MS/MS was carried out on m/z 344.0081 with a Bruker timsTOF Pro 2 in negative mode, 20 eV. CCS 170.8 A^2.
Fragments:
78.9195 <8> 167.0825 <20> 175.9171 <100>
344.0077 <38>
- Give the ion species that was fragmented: [M-H]-
- Looking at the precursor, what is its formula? C12H15BrN3O2S-
- Key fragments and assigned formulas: 175.9171 C4H3BrNS-; 167.0825 C8H11N2O2-; 78.9195 Br-
- m/z 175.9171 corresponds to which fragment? C4H3BrNS-
- MolecularFormula: C12H16BrN3O2S
- Degrees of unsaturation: 6
- Key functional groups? lactam, urea, thiophene, aryl bromide
- Translate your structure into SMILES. CCN1CCCC(NC(=O)Nc2cscc2Br)C1=O
